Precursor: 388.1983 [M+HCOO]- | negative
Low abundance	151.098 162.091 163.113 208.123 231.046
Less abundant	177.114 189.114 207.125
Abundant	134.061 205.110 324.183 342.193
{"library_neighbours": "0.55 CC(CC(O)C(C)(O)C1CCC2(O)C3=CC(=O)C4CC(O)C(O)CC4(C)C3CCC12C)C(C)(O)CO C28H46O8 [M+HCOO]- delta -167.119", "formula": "C18H25N5O2", "smiles": "Cc1cccc(C(=O)NCC2CC(c3nnc(N(C)C)[nH]3)CC2O)c1", "instrument": "Bruker timsTOF Pro 2", "collision_energy": "40 eV", "ccs": "198.0"}
